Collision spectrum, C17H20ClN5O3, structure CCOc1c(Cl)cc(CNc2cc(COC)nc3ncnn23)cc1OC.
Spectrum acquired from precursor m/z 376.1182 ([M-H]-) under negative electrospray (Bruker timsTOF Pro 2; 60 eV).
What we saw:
- Strong (over 30%): 134.048 162.042 166.978 167.986
- Medium (5 to 30%): 83.036 122.024 236.057 331.048
CCS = 195.7
